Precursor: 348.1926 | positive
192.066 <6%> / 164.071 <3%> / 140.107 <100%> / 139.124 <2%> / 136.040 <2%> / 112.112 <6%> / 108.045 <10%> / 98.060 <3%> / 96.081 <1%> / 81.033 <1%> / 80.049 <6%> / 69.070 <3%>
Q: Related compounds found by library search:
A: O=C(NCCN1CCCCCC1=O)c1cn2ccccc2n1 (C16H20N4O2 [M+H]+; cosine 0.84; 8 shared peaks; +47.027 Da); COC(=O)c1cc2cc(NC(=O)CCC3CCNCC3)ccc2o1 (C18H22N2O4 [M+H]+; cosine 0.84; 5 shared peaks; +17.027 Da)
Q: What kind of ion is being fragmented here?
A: [M+H]+
Q: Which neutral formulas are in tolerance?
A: C11H25N9O2S (+0.4 ppm), C15H26FN3O5 (-0.9 ppm), C18H25N3O4 (+2.4 ppm), C18H25F4NO (-5.5 ppm); 34 CHNOPSFCl formulas within 10 ppm
Q: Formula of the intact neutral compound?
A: C18H25N3O4
Q: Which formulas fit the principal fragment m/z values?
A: 192.066 C10H10NO3+, 140.107 C8H14NO+, 108.045 C6H6NO+
Q: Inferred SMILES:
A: CCC(=O)Nc1ccc(O)c(C(=O)NCCN2CCCCCC2=O)c1
Q: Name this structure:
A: 2-hydroxy-N-[2-(2-oxoazepan-1-yl)ethyl]-5-propanamidobenzamide
Q: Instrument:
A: Bruker timsTOF Pro 2
Q: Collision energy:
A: 60 eV
Q: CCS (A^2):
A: 176.4
